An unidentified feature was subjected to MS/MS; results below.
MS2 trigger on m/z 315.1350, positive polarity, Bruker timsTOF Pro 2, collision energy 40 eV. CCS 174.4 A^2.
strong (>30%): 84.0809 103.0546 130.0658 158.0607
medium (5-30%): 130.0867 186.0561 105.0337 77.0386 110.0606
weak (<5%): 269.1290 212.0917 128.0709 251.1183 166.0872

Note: [M+H]+ assumed; M = 315.1350 - 1.0073 = 314.1277 Da.
How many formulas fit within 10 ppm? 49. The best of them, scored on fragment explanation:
C10H18N8O2S +1.2 ppm, 99%
C17H18N2O4 +3.4 ppm, 100%
C11H19N6O3P +6.7 ppm, 95%
C10H15FN8O3 +8.3 ppm, 100%
Fragment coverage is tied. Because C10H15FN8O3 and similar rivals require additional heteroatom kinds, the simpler C17H18N2O4 is chosen (+3.4 ppm; RDBE 10).
Observed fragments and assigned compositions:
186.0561 C11H8NO2+, loss of C6H11NO2
158.0607 C10H8NO+, loss of C7H11NO3
130.0867 C6H12NO2+, loss of C11H7NO2
130.0658 C9H8N+, loss of C8H11NO4
105.0337 C7H5O+, loss of C10H14N2O3
84.0809 C5H10N+, loss of C12H9NO4; tetrahydropyridinium (piperidine type)
77.0386 C6H5+, loss of C11H14N2O4; phenyl
The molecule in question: 1-[2-(2-phenyl-1,3-oxazol-4-yl)acetyl]piperidine-2-carboxylic acid (C17H18N2O4), SMILES o1cc(CC(=O)N2CCCCC2C(=O)O)nc1-c1ccccc1.
